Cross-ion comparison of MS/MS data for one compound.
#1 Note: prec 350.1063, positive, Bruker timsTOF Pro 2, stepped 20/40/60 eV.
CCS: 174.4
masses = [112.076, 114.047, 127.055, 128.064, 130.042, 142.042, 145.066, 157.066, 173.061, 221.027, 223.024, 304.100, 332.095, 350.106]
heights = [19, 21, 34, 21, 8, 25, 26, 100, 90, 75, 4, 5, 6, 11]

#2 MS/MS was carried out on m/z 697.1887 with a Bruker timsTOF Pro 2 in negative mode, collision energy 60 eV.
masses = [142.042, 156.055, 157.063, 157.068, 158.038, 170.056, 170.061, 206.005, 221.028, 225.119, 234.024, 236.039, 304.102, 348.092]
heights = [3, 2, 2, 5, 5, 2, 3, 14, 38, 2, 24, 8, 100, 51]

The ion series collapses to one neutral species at 349.0990 from 350.1063 as [M+H]+, 349.0980 from 697.1887 as [2M-H]-.
- What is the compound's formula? C17H19NO5S
- Write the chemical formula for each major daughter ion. from the [M+H]+ precursor, 221.027 C11H9O3S+; 157.066 C11H9O+; 145.066 C10H9O+; 142.042 C10H6O+; 127.055 C10H7+
- Best-matching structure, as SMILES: COc1ccc(S(=O)(=O)N2CCC(C(=O)O)CC2)c2ccccc12
- Any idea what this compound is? 1-[(4-methoxynaphthalen-1-yl)sulfonyl]piperidine-4-carboxylic acid
